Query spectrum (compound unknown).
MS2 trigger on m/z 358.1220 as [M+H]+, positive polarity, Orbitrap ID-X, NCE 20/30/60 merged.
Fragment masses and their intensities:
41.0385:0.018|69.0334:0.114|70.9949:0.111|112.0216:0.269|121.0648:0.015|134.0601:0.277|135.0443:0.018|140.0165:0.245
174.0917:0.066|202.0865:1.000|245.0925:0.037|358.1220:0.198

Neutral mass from [M+H]+: 358.1220 - 1.0073 = 357.1147 Da.
Mass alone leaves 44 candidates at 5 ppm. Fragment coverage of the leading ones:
C18H19N3O3S 0.0 ppm, 100%
C15H20FN3O4S -3.2 ppm, 100%
C11H16FN9O2S +4.4 ppm, 100%
Candidate C18H19N3O3S preferred (0.0 ppm, RDBE 11); candidates such as C15H20FN3O4S achieve the same coverage only with more heteroatom kinds.
Fragment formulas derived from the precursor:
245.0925 C13H13N2O3+, loss of C5H7NS
202.0865 C12H12NO2+, loss of C6H8N2OS
174.0917 C11H12NO+, loss of C7H8N2O2S
140.0165 C6H6NOS+, loss of C12H14N2O2
134.0601 C8H8NO+, loss of C10H12N2O2S
112.0216 C5H6NS+, loss of C13H14N2O3
Fragment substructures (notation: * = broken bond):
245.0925 *C(=O)NCCc1coc(-c2ccc(OC)cc2)n1
202.0865 *CCc1coc(-c2ccc(OC)cc2)n1
174.0917 *CCc1coc(-c2ccc(*)cc2)n1
140.0165 *C(=O)c1sc(C)nc1C
Structure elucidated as COc1ccc(-c2nc(CCNC(=O)c3sc(C)nc3C)co2)cc1; its formula is C18H19N3O3S.
